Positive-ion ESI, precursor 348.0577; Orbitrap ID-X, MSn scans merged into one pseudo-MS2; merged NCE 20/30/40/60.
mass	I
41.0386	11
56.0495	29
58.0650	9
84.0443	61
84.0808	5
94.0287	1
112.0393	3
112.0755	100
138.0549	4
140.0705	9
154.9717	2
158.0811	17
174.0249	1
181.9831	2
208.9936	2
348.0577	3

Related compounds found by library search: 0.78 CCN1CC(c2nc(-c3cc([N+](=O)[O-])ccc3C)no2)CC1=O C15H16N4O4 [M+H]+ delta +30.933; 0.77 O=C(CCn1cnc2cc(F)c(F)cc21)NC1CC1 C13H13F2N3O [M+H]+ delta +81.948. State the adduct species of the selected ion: [M+H]+. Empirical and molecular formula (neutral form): C16H14ClN3O2S. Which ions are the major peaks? 112.0755 C6H10NO+; 84.0443 C4H6NO+; 56.0495 C3H6N+. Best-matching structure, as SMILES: CCN1CC(c2nc(-c3sc4ccccc4c3Cl)no2)CC1=O.
